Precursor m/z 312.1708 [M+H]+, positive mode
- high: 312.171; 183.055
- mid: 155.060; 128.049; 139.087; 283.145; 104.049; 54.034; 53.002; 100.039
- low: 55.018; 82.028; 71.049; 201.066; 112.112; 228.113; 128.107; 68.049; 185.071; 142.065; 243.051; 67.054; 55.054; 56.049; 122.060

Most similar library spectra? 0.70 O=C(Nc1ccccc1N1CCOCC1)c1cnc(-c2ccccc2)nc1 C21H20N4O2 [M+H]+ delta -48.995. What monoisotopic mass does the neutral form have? 311.1634. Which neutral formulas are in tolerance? C18H21N3O2 (+0.5 ppm), C13H24F3N3S (-2.5 ppm), C13H22ClN7 (+3.2 ppm), C16H26NO3P (-4.8 ppm); 13 CHNOPSFCl formulas within 5 ppm. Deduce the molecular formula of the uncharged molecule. C18H21N3O2. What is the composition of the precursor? C18H22N3O2+. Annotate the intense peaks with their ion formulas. 283.145 C17H19N2O2+, 183.055 C11H7N2O+, 155.060 C10H7N2+, 82.028 C4H4NO+, 71.049 C4H7O+, 55.018 C3H3O+, 54.034 C3H4N+, 53.002 C3HO+. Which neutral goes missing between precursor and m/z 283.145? CH3N. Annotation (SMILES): CCN(CC1CCCO1)C(=O)c1cnc(-c2ccccc2)nc1. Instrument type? Orbitrap ID-X. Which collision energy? merged NCE 15/20/30/60.
